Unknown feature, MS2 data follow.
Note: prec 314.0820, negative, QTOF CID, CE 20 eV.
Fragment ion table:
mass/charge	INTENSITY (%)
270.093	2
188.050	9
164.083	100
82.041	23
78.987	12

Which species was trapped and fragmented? [M-H]-. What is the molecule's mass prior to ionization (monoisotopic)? 315.0889. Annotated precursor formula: C12H16N3O5S-. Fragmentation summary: 164.083 C8H10N3O-, 82.041 C3H4N3-, 78.987 CH3O2S-. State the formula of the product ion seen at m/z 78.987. CH3O2S-. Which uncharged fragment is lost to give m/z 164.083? C4H6O4S. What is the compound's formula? C12H17N3O5S. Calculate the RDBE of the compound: 6. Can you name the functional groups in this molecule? carboxylic acid; amide; sulfone; pyrazole. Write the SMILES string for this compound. n1c(NC(=O)C2(C(=O)O)CCC2)ccn1CCS(C)(=O)=O.
